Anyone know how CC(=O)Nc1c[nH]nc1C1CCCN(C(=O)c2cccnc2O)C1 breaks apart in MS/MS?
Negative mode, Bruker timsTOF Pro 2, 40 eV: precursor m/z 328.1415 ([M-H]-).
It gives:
high (>30%) | 207.126 [C10H15N4O-]
mid (5-30%) | 137.034 [C6H5N2O2-] 137.038 138.068 [C6H8N3O-]
low (<5%) | 94.031 [C5H4NO-] 165.113 [C8H13N4-] 286.132 [C14H16N5O2-]
